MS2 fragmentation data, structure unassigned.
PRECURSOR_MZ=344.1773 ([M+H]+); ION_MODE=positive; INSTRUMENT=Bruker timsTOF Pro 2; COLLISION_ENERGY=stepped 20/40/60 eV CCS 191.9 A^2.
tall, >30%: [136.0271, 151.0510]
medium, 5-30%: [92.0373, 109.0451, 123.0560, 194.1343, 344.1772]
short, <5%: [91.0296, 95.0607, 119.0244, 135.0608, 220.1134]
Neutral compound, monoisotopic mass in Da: 343.1696
Composition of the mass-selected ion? C19H23FN3O2+
What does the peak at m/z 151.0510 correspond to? C7H7N2O2+
The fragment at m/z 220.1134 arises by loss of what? C6H8N2O
Substructure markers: 109.0451 = fluorobenzyl
Proposed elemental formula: C19H22FN3O2
Which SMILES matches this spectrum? COc1ncccc1NC(=O)N1CCC(Cc2cccc(F)c2)CC1
Putative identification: 4-[(3-fluorophenyl)methyl]-N-(2-methoxypyridin-3-yl)piperidine-1-carboxamide
